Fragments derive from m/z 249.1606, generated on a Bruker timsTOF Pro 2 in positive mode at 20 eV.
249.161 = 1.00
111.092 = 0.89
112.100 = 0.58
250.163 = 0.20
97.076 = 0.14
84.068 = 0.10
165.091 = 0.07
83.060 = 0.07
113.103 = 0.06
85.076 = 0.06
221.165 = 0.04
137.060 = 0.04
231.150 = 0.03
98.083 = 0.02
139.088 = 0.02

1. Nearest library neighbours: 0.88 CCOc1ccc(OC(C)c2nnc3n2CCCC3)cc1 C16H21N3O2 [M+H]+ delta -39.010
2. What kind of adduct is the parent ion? [M+H]+
3. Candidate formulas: C11H21FN2O3 (-1.2 ppm), C12H25O3P (-3.3 ppm), C14H20N2O2 (+3.4 ppm), C7H17FN8O (+9.6 ppm); 7 CHNOPSFCl formulas within 10 ppm
4. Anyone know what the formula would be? C14H20N2O2
5. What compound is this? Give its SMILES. C(CC#N)CN1CCOCC1c1ccc(CC)o1
